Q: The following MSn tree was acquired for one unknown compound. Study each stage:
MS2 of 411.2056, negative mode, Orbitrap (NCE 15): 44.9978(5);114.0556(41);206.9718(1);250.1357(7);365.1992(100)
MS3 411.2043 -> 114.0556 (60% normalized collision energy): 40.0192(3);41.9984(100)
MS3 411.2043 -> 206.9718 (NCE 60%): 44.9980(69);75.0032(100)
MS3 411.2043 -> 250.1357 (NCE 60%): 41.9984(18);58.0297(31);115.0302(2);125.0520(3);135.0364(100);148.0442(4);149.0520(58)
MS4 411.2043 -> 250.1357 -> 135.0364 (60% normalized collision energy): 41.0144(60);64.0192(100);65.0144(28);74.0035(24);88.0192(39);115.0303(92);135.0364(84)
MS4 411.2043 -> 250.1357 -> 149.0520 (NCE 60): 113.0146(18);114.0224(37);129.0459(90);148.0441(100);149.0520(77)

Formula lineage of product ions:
C19H28FN4O5- -(C14H20FN3O3)-> C5H8NO2-
C19H28FN4O5- -(C6H11NO4)-> C13H17FN3O- -(C6H13NO)-> C7H4FN2-
C19H28FN4O5- -(C6H11NO4)-> C13H17FN3O- -(C5H11NO)-> C8H6FN2-
ADDUCT	[M+HCOO]-
FORMULA	C18H27FN4O3
SMILES	CC(=O)N1CCCN(c2ccc(F)cc2NC(=O)NC(C)(C)CO)CC1
